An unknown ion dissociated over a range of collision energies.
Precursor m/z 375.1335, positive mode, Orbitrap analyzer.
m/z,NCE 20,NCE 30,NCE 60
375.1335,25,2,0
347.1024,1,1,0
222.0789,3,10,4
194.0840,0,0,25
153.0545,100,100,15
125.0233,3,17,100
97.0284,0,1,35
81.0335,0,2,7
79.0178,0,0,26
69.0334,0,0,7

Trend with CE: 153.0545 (C8H9O3+) dominant early, 125.0233 (C6H5O3+) dominant late.
1. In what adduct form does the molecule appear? [M+H]+
2. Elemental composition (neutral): C22H18N2O4
3. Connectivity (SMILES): c1(-c2cnc3ccccc3n2)ccc(OCc2ccc(C(=O)OCC)o2)cc1
